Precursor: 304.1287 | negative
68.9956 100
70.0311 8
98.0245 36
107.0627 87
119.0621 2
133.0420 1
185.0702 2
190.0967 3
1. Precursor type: [M-H]-
2. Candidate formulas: C11H23F3NO3P (-2.6 ppm), C13H18F3N3O2 (+2.8 ppm), C11H23N5OS2 (+5.2 ppm), C8H19ClF3N7 (+5.6 ppm), C12H20FN3O5 (-8.9 ppm); 24 CHNOPSFCl formulas within 10 ppm
3. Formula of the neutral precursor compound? C13H18F3N3O2
4. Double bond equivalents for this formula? 5
5. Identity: 2-methyl-4-(propan-2-yl)-N-(3,3,3-trifluoro-2-hydroxy-2-methylpropyl)pyrimidine-5-carboxamide
6. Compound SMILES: Cc1ncc(C(=O)NCC(C)(O)C(F)(F)F)c(C(C)C)n1
7. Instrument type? Bruker timsTOF Pro 2
8. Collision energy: 60 eV
9. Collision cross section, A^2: 166.9
